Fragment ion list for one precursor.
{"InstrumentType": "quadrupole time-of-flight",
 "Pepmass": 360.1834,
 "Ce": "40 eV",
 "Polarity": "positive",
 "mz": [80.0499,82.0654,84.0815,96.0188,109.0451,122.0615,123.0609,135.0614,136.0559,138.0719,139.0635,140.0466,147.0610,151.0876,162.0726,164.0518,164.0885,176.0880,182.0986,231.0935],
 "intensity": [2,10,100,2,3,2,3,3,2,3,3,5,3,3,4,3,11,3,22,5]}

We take [M+H]+, so the intact neutral weighs 360.1834 - 1.0073 = 359.1761 Da.
Elemental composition C18H22FN5O2 (+1.0 ppm, RDBE 10), picked from 51 formulas within 10 ppm.
Annotated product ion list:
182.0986 C10H13FNO+, loss of C8H10N4O
164.0885 C10H11FN+, loss of C8H12N4O2
162.0726 C10H9FN+, loss of C8H14N4O2
84.0815 C5H10N+, loss of C13H13FN4O2; tetrahydropyridinium (piperidine type)
82.0654 C5H8N+, loss of C13H15FN4O2
ID: O=C(c1cn(C2CCNCC2)nn1)N1CCOC(c2ccccc2F)C1  FORMULA: C18H22FN5O2
